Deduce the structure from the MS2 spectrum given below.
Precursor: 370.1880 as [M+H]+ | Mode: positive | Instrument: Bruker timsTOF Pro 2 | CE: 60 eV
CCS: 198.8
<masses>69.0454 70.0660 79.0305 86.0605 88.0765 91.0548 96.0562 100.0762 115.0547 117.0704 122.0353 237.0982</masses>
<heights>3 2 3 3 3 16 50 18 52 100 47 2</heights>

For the [M+H]+ case the neutral comes to 370.1880 - 1.0073 = 369.1807 Da.
52 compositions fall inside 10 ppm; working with C19H23N5O3 (+1.7 ppm; RDBE 11).
Explaining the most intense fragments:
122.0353 C5H4N3O+, loss of C14H20N2O2
117.0704 C9H9+, loss of C10H15N5O3
115.0547 C9H7+, loss of C10H17N5O3
100.0762 C5H10NO+, loss of C14H14N4O2; methylene-morpholinium
96.0562 C4H6N3+, loss of C15H18N2O3
Output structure O=C(Nc1ccn(CC(=O)N2CCOCC2)n1)NC1Cc2ccccc2C1, formula C19H23N5O3.
